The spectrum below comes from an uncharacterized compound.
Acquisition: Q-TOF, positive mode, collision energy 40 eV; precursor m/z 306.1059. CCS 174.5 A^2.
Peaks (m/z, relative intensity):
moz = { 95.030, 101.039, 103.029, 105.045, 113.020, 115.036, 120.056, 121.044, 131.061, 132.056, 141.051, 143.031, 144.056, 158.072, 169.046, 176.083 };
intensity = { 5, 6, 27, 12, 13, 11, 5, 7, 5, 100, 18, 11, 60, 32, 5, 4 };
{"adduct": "[M+H]+", "neutral_mass": "305.0976", "precursor_ion": "C15H14F2N3O2+", "fragments": "143.031 C7H5F2O+; 141.051 C8H7F2+; 132.056 C7H6N3+; 121.044 C8H6F+; 115.036 C6H5F2+; 113.020 C6H3F2+; 105.045 C6H5N2+; 103.029 C6H3N2+", "formula": "C15H13F2N3O2", "rdbe": "10", "groups": "alcohol; aniline nitrogen; nitrile; benzene ring; pyridine; aryl fluoride", "smiles": "Fc1ccc(OCC(O)CNc2ccc(C#N)cn2)cc1F", "name": "6-{[3-(3,4-difluorophenoxy)-2-hydroxypropyl]amino}pyridine-3-carbonitrile"}
